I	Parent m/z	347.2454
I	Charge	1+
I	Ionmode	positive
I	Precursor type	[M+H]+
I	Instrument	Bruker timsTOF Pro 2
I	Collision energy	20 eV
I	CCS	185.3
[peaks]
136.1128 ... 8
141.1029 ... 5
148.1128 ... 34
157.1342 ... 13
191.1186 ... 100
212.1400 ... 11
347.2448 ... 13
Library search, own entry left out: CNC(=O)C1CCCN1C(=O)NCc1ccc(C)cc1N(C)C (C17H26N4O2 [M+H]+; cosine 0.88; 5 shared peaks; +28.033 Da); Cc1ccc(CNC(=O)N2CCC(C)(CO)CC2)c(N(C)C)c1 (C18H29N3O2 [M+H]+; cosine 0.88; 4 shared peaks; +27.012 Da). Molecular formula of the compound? C19H30N4O2. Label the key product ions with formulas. 191.1186 C11H15N2O+; 157.1342 C8H17N2O+; 148.1128 C10H14N+. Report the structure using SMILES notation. CC(=O)N1CCC(CN(C)C(=O)NCc2ccc(C)cc2N(C)C)C1.
